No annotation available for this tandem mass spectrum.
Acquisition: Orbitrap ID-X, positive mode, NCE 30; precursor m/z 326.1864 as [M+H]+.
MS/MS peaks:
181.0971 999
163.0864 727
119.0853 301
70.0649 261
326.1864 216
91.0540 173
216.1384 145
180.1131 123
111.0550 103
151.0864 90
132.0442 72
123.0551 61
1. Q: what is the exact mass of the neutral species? 325.1790
2. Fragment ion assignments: 163.0864 C9H11N2O+, 119.0853 C9H11+, 70.0649 C4H8N+
3. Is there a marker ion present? 91.0540 = benzyl/tropylium
4. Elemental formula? C19H23N3O2
5. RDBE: 10
6. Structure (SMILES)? CCC(C(=O)N1CC(Cn2nc(C)ccc2=O)C1)c1ccccc1
